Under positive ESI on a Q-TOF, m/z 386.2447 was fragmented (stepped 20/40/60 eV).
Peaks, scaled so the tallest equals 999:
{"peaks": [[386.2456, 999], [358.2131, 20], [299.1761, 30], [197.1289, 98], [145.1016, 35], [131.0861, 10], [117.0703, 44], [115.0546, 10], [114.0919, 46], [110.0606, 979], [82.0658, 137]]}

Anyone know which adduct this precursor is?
[M+H]+
Computed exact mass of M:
385.2365
What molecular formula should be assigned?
C22H31N3O3
Q: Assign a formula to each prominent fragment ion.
197.1289 C10H17N2O2+; 110.0606 C6H8NO+; 82.0658 C5H8N+
Any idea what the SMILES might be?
Cc1ccccc1C1(C(=O)NC2CC(=O)N(CCN3CCOCC3)C2)CCC1
Identity:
1-(2-methylphenyl)-N-{1-[2-(morpholin-4-yl)ethyl]-5-oxopyrrolidin-3-yl}cyclobutane-1-carboxamide
